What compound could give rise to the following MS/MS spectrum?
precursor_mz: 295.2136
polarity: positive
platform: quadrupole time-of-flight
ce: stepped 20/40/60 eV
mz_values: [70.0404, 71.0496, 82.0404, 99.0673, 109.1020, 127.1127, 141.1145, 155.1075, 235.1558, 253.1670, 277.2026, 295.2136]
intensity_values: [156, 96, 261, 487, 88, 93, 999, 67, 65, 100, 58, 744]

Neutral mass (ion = [M+H]+): 295.2136 - 1.0073 = 294.2063 Da.
10 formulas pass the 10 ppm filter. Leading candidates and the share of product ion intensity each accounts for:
C8H26N10S +0.2 ppm, 79%
C15H26N4O2 +2.5 ppm, 100%
C13H31N2O3P -3.1 ppm, 83%
C8H23FN10O +7.8 ppm, 89%
C10H24F2N8 -9.8 ppm, 70%
Best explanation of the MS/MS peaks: C15H26N4O2 (+2.5 ppm, RDBE 5).
Candidate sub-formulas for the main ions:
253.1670 C12H21N4O2+, loss of propene (C3H6)
155.1075 C9H15O2+, loss of C6H12N4
141.1145 C6H13N4+, loss of C9H14O2
127.1127 C8H15O+, loss of C7H12N4O
109.1020 C8H13+, loss of C7H14N4O2
99.0673 C3H7N4+, loss of C12H20O2
82.0404 C3H4N3+, loss of C12H23NO2
71.0496 C4H7O+, loss of C11H20N4O
70.0404 C2H4N3+, loss of C13H23NO2
Product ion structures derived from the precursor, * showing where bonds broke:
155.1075 *C(=O)C1CCCOC1C(C)C
141.1145 *NCc1nncn1C(C)C
127.1127 *C1CCCOC1C(C)C
99.0673 *NCc1nncn1*
Annotation: C(=O)(NCc1nncn1C(C)C)C1CCCOC1C(C)C, C15H26N4O2
